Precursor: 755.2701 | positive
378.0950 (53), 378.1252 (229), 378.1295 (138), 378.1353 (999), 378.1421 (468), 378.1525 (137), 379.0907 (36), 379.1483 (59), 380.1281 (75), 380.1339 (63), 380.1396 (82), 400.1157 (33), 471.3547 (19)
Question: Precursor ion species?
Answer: [2M+H]+
Question: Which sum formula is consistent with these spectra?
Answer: C19H23NO5S
Question: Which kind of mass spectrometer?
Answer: Bruker timsTOF Pro 2
Question: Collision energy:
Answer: 20 eV
Question: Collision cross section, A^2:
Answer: 274.5
